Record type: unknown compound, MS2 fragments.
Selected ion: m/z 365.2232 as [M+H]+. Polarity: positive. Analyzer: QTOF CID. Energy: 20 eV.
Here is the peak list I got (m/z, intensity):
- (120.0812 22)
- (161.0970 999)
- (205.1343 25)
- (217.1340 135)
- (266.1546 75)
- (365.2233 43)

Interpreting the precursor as [M+H]+ gives M = 365.2232 - 1.0073, i.e. 364.2159 Da.
Formula: C23H28N2O2, +2.3 ppm, RDBE 11 (one of 33 candidates at 10 ppm).
Assigned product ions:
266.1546 C18H20NO+, loss of C5H9NO
217.1340 C13H17N2O+, loss of C10H12O
161.0970 C11H13O+, loss of C12H16N2O
Taken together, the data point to CC1(C)Cc2cccc(CNc3cccc(CN4CCCCC4=O)c3)c2O1 (C23H28N2O2).
